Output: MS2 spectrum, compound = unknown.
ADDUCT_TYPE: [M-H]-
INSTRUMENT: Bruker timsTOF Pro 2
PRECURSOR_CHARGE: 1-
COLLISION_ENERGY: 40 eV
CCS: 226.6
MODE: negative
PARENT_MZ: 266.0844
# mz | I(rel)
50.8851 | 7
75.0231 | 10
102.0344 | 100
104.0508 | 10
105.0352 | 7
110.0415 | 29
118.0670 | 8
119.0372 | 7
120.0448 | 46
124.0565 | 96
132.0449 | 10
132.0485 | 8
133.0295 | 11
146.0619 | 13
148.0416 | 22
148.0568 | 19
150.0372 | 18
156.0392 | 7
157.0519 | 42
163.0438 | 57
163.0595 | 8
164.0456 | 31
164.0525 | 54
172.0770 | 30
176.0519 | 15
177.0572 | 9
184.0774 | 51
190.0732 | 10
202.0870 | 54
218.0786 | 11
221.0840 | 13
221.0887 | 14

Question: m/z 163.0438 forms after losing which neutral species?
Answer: C4H7O3
Question: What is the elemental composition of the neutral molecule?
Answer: C13H14FNO4
Question: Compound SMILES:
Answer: c1(CC(=O)O)ccc(NC(=O)C2CCCO2)cc1F
